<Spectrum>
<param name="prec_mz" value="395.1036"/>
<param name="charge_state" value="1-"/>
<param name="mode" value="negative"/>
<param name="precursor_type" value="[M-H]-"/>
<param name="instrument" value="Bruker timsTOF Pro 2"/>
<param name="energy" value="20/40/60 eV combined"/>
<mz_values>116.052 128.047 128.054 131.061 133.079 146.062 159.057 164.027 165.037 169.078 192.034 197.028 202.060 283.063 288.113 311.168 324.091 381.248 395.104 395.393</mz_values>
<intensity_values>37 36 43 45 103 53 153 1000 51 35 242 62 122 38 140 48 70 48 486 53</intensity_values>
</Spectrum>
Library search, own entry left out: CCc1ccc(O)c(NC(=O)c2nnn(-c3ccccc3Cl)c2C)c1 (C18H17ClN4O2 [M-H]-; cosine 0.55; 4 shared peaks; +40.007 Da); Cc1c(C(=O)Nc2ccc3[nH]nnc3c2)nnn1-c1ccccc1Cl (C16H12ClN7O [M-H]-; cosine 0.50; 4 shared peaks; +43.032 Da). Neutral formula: C19H17ClN6O2. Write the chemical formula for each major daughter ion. 324.091 C18H15ClN3O-; 288.113 C18H14N3O-; 192.034 C9H7ClN3-; 146.062 C9H8NO-; 131.061 C8H7N2-. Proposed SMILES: Cc1c(C(=O)Nc2ccc3c(c2)N(C(N)=O)CC3)nnn1-c1ccccc1Cl.
